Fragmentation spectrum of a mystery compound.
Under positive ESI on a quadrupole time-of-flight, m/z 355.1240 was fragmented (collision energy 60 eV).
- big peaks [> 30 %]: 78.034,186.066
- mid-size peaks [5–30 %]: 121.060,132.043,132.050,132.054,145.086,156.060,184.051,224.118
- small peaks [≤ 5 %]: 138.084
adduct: [M+H]+
formula: C18H18N4O2S
smiles: Cc1c(C(=O)Nc2cccc(CS(C)=O)c2)cnn1-c1ccccn1
